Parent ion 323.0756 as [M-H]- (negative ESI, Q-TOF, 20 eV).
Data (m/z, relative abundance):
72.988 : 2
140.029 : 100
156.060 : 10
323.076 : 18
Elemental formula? C12H16N6OS2
Which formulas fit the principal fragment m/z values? 156.060 C6H10N3S-, 140.029 C5H6N3S-
Sum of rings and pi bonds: 8
Structure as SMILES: CN(C)c1nc(CNC(=O)Nc2nnc(C3CC3)s2)cs1
